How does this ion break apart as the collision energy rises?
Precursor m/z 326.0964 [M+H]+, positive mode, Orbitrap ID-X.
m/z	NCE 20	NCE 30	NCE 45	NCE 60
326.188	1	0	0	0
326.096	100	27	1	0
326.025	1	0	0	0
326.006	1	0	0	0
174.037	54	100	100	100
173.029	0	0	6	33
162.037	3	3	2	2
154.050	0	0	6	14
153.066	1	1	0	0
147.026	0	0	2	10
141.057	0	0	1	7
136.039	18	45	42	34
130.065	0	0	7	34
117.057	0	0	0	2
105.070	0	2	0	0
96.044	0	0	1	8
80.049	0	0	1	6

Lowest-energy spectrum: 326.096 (C17H16N3O2S+) on top. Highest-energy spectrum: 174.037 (C10H8NS+) on top.
- Give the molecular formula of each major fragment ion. 174.037 C10H8NS+, 173.029 C10H7NS+, 136.039 C7H6NO2+
- Neutral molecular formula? C17H15N3O2S
- Structural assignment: COc1ncccc1C(=O)NCc1cccnc1-c1ccsc1
